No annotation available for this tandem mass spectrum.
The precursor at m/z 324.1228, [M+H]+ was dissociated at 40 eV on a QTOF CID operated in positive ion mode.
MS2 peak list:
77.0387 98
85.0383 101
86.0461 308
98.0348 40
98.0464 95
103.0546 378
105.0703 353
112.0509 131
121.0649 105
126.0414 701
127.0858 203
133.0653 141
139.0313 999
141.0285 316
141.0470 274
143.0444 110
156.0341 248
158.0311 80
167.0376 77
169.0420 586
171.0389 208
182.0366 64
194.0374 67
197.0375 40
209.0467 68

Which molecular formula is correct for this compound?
C14H18ClN5O2
Which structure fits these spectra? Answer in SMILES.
CCCn1nnc(NC(=O)COc2cc(C)c(Cl)c(C)c2)n1
Identify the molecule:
2-(4-chloro-3,5-dimethylphenoxy)-N-(2-propyl-2H-1,2,3,4-tetrazol-5-yl)acetamide
